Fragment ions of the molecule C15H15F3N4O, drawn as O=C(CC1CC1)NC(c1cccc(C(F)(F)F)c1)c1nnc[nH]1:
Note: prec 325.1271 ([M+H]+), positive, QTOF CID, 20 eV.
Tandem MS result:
[226.060,100] [C10H7F3N3+] [243.086,11] [C10H10F3N4+] [325.128,6] [C15H16F3N4O+]
[174.053,4] [C8H7F3N+]
